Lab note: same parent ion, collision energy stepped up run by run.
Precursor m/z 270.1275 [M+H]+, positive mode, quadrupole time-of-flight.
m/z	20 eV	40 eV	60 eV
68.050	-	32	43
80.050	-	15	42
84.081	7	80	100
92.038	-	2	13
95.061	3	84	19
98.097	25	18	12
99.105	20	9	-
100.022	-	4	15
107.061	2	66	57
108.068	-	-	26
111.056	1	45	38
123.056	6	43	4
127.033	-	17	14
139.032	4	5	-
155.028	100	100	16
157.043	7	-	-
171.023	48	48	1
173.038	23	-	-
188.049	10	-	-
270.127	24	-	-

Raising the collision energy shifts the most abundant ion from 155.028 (C6H7N2OS+) to 84.081 (C5H10N+).
1. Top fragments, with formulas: 188.049 C6H10N3O2S+; 173.038 C6H9N2O2S+; 171.023 C6H7N2O2S+; 155.028 C6H7N2OS+; 127.033 C5H7N2S+; 108.068 C6H8N2+; 107.061 C6H7N2+; 100.022 C4H6NS+
2. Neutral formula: C12H19N3O2S
3. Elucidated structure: CC(C)C1(NS(=O)(=O)c2cnc3n2CCC3)CC1
